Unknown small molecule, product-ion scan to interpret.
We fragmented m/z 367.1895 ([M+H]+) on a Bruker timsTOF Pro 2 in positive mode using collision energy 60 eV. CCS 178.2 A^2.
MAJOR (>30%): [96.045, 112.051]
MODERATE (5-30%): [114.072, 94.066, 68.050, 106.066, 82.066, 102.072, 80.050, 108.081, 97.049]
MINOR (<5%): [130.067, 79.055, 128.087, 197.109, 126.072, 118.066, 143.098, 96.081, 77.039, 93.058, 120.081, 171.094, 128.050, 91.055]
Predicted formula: C16H23FN6O3
Candidate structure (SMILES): Cc1cc(CN2CC(F)CC2CN(C)C(=O)Cn2ncn(C)c2=O)on1
